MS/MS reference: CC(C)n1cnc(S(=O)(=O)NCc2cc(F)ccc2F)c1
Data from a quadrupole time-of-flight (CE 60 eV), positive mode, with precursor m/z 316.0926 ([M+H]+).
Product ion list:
77.040:2 101.020:16 107.030:13 127.036:100
